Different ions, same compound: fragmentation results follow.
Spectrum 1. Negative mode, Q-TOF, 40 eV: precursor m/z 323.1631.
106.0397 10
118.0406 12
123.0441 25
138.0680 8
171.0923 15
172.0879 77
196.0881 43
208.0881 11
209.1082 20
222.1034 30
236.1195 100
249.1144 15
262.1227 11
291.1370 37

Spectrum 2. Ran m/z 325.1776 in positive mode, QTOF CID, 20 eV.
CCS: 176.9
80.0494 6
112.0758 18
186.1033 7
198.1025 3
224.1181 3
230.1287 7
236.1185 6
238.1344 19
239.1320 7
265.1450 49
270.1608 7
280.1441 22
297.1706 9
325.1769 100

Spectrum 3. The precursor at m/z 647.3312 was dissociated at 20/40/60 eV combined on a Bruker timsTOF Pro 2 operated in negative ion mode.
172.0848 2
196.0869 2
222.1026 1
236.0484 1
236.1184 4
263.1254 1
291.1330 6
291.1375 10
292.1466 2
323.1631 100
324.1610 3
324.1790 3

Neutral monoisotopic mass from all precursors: 324.1704 from 323.1631 as [M-H]-; 324.1703 from 325.1776 as [M+H]+; 324.1692 from 647.3312 as [2M-H]-.
formula	C17H20N6O
fragments	from the [M+H]+ precursor, 238.1344 C15H16N3+, 236.1185 C15H14N3+, 230.1287 C13H16N3O+, 186.1033 C11H12N3+, 80.0494 C5H6N+
name	2-[(3S,4S)-3-methoxy-4-(1H-1,2,3-triazol-4-yl)pyrrolidin-1-yl]-5,6,7,8-tetrahydroquinoline-3-carbonitrile
smiles	COC1CN(c2nc3c(cc2C#N)CCCC3)CC1c1c[nH]nn1
